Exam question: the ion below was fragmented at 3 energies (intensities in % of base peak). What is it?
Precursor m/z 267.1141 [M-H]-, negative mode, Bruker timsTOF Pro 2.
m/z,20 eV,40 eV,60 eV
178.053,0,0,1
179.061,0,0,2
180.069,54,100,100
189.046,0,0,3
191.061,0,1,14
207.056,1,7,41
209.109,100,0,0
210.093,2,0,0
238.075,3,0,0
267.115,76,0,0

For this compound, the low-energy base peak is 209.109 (C14H13N2-) and the high-energy base peak is 180.069 (C12H8N2-).
Q: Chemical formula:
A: C16H16N2O2
Q: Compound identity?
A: N-(9-ethyl-9H-carbazol-3-yl)-2-hydroxyacetamide
Q: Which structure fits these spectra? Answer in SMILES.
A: CCn1c2ccccc2c2cc(NC(=O)CO)ccc21
